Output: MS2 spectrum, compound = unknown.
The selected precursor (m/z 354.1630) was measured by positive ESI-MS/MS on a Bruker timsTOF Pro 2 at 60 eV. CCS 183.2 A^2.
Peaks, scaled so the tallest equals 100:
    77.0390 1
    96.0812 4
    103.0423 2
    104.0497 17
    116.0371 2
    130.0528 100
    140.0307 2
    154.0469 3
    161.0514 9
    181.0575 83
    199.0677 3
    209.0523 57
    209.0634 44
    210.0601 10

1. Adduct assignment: [M+H]+
2. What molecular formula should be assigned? C17H21F2N3O3
3. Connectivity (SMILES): n1c(C(F)F)n(C)c2ccc(C(=O)N3CCCC(CO)(OC)C3)cc12
